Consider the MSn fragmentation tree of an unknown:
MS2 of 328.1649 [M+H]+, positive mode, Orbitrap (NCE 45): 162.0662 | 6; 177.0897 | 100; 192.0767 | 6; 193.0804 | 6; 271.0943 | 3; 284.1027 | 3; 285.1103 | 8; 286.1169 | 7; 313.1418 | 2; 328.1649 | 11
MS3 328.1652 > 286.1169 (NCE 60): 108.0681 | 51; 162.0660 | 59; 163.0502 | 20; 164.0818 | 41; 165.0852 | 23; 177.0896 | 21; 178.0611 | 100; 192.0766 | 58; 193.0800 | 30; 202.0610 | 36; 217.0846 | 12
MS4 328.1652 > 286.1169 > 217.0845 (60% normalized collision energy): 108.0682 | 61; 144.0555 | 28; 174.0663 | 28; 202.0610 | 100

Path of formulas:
C18H22N3O3+ -(C3H6)-> C15H16N3O3+
Formula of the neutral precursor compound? C18H21N3O3
Structure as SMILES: CCCOc1cccc(Oc2cc3c(cc2N)n(C)c(=O)n3C)c1
